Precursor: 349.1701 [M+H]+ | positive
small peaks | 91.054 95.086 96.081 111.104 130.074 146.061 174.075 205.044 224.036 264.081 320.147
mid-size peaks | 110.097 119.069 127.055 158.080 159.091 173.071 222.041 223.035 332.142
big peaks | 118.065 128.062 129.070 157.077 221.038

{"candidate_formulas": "C17H21F5N2 (+1.0 ppm), C9H26ClFN8OS (+1.5 ppm), C17H24N4O2S (+2.4 ppm), C14H28ClF3N2S (+4.1 ppm), C14H25F5N2S (-8.7 ppm); 55 CHNOPSFCl formulas within 10 ppm", "formula": "C17H24N4O2S", "smiles": "Cc1ccc(-n2cc(S(=O)(=O)N3CCCC(C(C)N)C3)cn2)cc1", "instrument": "Bruker timsTOF Pro 2", "collision_energy": "40 eV", "ccs": "190.6"}
